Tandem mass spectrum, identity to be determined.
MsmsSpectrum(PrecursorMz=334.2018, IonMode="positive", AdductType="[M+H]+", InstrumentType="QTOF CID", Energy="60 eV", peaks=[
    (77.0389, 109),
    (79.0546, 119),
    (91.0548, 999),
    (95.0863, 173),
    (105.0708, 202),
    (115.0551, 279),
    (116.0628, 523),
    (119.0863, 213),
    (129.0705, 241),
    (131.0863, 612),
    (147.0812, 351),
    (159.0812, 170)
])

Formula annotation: C19H27NO4
rdbe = 7
Best-matching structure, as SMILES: Cc1cccc(CC(CNC(=O)CCC2CCOCC2)C(=O)O)c1
